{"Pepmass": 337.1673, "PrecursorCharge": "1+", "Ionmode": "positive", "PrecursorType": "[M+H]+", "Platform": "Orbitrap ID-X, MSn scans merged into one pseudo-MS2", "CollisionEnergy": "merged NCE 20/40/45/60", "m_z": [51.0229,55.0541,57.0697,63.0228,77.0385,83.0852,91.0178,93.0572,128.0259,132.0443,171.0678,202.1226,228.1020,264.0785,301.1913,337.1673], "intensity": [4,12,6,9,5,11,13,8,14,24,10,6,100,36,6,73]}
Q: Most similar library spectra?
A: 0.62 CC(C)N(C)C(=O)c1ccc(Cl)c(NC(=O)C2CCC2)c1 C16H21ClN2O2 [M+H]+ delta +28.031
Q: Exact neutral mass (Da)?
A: 336.1605
Q: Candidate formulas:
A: C18H25ClN2O2 (-1.3 ppm), C10H22FN8O2P (+3.8 ppm), C14H26FN2O4P (-4.2 ppm); 22 CHNOPSFCl formulas within 5 ppm
Q: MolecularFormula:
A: C18H25ClN2O2
Q: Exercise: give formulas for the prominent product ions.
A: 264.0785 C14H15ClNO2+; 228.1020 C14H14NO2+; 132.0443 C8H6NO+; 128.0259 C6H7ClN+; 55.0541 C4H7+
Q: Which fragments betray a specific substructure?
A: 77.0385 = phenyl; 57.0697 = butyl cation
Q: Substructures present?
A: amide, benzene ring, aryl chloride
Q: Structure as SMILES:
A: CC(C)CNC(=O)c1ccc(Cl)c(NC(=O)CC2CCCC2)c1
Q: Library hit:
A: 4-chloro-3-[(cyclopentylacetyl)amino]-N-isobutylbenzamide
